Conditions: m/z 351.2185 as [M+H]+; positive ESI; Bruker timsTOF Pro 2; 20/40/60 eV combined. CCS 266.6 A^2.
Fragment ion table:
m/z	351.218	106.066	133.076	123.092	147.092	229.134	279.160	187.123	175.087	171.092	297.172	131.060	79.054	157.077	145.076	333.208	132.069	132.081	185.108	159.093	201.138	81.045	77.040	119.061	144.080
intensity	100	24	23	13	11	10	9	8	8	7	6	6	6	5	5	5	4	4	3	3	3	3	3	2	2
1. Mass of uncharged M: 350.2107
2. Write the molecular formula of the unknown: C21H26N4O
3. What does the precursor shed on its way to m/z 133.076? C13H18N2O
4. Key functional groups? amide, pyridine, pyrazole
5. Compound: 1-(1-cyclobutyl-1H-pyrazol-5-yl)-N-[(6-methylpyridin-2-yl)methyl]bicyclo[2.1.1]hexane-5-carboxamide
6. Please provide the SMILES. Cc1cccc(CNC(=O)C2C3CCC2(c2ccnn2C2CCC2)C3)n1
